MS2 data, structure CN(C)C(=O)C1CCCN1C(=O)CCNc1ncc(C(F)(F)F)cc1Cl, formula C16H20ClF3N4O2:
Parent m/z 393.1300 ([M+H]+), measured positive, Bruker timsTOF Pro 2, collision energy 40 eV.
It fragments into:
strong (>30%): 209.0094
medium (5-30%): 124.0762 251.0203 143.1187 70.0657
weak (<5%): 152.0713
